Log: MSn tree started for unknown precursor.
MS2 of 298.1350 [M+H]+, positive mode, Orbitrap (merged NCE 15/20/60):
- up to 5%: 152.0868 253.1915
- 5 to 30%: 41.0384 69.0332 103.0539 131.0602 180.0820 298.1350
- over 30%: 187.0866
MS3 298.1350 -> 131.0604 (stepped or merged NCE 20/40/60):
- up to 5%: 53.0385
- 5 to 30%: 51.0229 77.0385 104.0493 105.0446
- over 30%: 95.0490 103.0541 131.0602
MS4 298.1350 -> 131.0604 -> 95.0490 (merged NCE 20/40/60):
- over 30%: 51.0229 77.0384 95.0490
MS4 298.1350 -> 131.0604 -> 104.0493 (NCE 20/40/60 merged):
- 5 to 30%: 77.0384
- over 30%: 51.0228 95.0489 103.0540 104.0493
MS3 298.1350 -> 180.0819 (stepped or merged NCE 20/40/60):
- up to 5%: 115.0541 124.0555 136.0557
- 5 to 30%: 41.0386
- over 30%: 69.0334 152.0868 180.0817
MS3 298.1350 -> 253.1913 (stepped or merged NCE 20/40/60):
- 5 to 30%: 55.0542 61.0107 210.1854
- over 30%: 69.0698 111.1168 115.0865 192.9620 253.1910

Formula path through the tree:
C17H17FN3O+ -(C9H10FNO)-> C8H7N2+ -(CHN)-> C7H6N+
C17H17FN3O+ -(C7H6N2)-> C10H11FNO+
Formula: C17H16FN3O
Smiles: CC(Cn1ncc2ccccc21)C(=O)Nc1ccc(F)cc1
